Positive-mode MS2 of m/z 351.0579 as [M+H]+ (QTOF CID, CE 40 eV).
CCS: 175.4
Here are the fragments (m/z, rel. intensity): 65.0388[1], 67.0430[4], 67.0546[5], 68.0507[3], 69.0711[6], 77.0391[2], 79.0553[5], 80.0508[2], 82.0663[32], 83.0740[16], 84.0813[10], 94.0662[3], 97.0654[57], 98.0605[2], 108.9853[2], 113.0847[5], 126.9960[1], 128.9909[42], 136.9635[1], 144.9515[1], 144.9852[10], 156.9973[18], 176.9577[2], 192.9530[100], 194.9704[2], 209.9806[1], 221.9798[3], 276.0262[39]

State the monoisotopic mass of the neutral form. 350.0503
Determine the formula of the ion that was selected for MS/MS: C13H17ClFN2O4S+
Which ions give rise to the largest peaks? 276.0262 C11H12ClFNO2S+; 192.9530 C6H3ClFO2S+; 128.9909 C6H3ClF+; 97.0654 C6H9O+; 84.0813 C5H10N+; 83.0740 C5H9N+; 82.0663 C5H8N+; 69.0711 C5H9+
Which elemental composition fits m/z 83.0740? C5H9N+
Which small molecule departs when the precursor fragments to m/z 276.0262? C2H5NO2
Which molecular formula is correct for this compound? C13H16ClFN2O4S
Total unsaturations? 6
Substructure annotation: amide; sulfonamide; benzene ring; aryl fluoride; aryl chloride
SMILES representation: NC(=O)C1(CNS(=O)(=O)c2cc(Cl)ccc2F)CCOCC1
